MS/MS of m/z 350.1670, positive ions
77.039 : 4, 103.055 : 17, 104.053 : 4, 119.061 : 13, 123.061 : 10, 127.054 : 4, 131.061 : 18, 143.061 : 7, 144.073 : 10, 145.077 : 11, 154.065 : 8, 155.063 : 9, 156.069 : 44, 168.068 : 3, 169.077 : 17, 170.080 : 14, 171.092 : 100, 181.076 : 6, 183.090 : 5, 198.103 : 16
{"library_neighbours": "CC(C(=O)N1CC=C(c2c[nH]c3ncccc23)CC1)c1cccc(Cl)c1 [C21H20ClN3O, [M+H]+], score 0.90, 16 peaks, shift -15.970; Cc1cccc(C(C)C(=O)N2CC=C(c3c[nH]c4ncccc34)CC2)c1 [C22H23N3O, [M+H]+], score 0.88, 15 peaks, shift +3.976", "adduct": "[M+H]+", "formula": "C21H20FN3O", "smiles": "CC(C(=O)N1CC=C(c2c[nH]c3ncccc23)CC1)c1cccc(F)c1", "instrument": "Bruker timsTOF Pro 2", "collision_energy": "60 eV", "ccs": "184.4"}
